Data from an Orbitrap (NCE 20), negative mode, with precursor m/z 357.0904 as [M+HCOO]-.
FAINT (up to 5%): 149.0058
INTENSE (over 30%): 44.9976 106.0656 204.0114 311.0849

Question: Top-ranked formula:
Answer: C17H16N2O2S
Question: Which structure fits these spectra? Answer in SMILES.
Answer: c1ccc(C)c(NC(=O)NCc2cc(-c3ccoc3)cs2)c1
